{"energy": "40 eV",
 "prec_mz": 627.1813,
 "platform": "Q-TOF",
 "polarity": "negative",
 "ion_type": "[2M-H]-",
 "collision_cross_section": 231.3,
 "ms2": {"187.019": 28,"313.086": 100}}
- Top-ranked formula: C13H18N2O5S
- Interpreted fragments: 313.086 C13H17N2O5S-
